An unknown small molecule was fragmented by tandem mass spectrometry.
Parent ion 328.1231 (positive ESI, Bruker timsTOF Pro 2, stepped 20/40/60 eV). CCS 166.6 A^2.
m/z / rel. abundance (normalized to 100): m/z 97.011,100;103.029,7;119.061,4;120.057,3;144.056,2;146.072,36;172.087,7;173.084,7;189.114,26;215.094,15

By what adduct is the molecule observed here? [M+H]+. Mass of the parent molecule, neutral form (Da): 327.1154. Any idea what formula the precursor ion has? C16H18N5OS+. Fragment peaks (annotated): 215.094 C11H11N4O+, 189.114 C10H13N4+, 173.084 C9H9N4+, 172.087 C10H10N3+, 146.072 C8H8N3+, 119.061 C7H7N2+, 103.029 C6H3N2+, 97.011 C5H5S+. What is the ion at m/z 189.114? C10H13N4+. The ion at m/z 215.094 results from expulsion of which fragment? C5H7NS. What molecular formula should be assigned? C16H17N5OS. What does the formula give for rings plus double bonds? 11. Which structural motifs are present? nitrile; urea; pyridine; piperazine; thiophene. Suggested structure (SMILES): C(#N)c1ccnc(N2CCN(C(=O)NCc3cccs3)CC2)c1. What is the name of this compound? 4-(4-cyanopyridin-2-yl)-N-[(thiophen-2-yl)methyl]piperazine-1-carboxamide.
